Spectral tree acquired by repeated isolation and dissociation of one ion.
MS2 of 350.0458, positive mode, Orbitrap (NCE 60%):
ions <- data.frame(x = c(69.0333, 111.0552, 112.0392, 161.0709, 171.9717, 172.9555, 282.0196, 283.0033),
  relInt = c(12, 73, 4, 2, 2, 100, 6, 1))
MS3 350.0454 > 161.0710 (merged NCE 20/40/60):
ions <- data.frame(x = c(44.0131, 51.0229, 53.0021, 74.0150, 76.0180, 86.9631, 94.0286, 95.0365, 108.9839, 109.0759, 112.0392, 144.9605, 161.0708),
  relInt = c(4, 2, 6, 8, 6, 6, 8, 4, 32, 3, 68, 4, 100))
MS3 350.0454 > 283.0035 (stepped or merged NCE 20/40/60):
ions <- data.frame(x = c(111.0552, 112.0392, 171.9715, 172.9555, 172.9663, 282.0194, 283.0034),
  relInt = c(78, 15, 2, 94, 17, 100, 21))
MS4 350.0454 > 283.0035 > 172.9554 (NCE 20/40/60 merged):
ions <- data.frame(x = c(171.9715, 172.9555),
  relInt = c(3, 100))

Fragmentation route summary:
C16H14Cl2N3O2+ -(C7H5Cl2NO)-> C9H9N2O+
Precursor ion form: [M+H]+
What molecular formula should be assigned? C16H13Cl2N3O2
Canonical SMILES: O=C(Nc1ccnc(NC(=O)C2CC2)c1)c1c(Cl)cccc1Cl
